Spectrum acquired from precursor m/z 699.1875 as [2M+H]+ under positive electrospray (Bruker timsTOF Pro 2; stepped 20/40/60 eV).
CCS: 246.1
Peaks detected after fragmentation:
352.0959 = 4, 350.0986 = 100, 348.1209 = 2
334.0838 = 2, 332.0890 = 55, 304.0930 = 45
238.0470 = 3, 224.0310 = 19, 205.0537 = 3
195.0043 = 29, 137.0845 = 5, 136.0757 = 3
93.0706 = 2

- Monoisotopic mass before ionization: 349.0908
- Formula: C13H17F2N3O4S
- Which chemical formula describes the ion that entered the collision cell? C26H35F4N6O8S2+
- What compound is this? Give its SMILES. O=C(O)C1CC12CCN(S(=O)(=O)c1cnn(CC(F)F)c1)CC2
